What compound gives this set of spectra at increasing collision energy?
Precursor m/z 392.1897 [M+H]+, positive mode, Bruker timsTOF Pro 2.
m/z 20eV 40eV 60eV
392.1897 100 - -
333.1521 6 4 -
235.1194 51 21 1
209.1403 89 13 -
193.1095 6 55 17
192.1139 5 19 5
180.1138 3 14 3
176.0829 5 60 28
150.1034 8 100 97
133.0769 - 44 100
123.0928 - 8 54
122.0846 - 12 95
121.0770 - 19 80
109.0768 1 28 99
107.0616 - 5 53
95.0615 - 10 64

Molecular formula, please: C19H23F2N5O2. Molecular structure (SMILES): Cn1nccc1C1CN(C(=O)NCCc2cc(F)ccc2F)CC1NC(C)=O.
